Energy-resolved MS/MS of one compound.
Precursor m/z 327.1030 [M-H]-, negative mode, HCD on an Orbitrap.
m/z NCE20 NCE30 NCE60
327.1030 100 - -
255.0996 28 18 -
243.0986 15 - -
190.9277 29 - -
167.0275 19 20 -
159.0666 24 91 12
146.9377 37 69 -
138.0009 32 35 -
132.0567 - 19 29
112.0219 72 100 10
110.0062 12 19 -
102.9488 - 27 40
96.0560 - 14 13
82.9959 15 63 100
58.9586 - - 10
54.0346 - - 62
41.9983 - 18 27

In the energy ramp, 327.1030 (C15H15N6OS-) starts as the base peak and 82.9959 (C4H3S-) ends as it.
{"fragments": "243.0986 C11H11N6O-; 167.0275 C7H7N2OS-; 159.0666 C8H7N4-; 138.0009 C6H4NOS-; 112.0219 C5H6NS-; 110.0062 C5H4NS-; 82.9959 C4H3S-; 41.9983 CNO-", "formula": "C15H16N6OS", "smiles": "Cn1nc(-c2cnccn2)cc1CNC(=O)NCc1cccs1"}
